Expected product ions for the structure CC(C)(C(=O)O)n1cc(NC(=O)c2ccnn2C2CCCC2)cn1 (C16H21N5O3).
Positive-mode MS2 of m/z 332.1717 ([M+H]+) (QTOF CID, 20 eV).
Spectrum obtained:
mz,intensity
170.0928,3
178.0732,5
218.1043,38
264.1098,100
332.1722,10
CCS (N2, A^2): 175.6
